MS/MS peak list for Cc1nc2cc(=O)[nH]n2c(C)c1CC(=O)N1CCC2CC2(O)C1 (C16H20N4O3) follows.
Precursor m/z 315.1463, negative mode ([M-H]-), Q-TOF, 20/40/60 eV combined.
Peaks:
dominant (over 30%):
176.083 [C9H10N3O-]	202.062 [C10H8N3O2-]	315.147 [C16H19N4O3-]
intermediate (5 to 30%):
120.045 [C7H6NO-]	121.078	147.057 [C8H7N2O-]	174.067 [C9H8N3O-]	186.067 [C10H8N3O-]	297.135 [C16H17N4O2-]
minor (up to 5%):
146.070	148.089 [C8H10N3-]	158.072 [C9H8N3-]	162.066 [C8H8N3O-]	269.141 [C15H17N4O-]
CCS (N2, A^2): 174.7
